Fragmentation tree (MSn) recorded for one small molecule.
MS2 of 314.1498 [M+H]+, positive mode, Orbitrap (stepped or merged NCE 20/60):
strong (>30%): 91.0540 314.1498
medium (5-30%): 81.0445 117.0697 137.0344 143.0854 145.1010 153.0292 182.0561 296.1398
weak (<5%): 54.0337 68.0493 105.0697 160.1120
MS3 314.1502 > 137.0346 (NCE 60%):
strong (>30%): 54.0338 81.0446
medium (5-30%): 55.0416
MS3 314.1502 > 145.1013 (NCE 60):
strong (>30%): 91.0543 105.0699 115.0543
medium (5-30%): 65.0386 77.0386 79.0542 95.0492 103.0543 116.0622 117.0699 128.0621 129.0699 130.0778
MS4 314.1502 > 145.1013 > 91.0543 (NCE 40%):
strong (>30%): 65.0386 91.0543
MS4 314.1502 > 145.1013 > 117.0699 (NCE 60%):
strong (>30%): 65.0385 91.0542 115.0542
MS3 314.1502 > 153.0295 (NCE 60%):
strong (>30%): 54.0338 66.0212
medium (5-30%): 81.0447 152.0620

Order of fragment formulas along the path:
C17H20N3O3+ -(C11H15NO)-> C6H5N2O2+
C17H20N3O3+ -(C6H7N3O3)-> C11H13+ -(C4H6)-> C7H7+
C17H20N3O3+ -(C6H7N3O3)-> C11H13+ -(C2H4)-> C9H9+
C17H20N3O3+ -(C11H15N)-> C6H5N2O3+
Proposed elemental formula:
C17H19N3O3
SMILES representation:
Cn1nc(C(=O)O)cc1C(=O)N1CCC(Cc2ccccc2)C1
